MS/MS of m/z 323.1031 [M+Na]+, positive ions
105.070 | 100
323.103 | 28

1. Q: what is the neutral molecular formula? C14H21O5P
2. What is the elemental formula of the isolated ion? C14H21NaO5P+
3. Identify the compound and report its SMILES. CCOC(=O)c1ccc(CP(=O)(OCC)OCC)cc1
4. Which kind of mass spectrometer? Orbitrap ID-X
5. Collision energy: 30% (normalized)
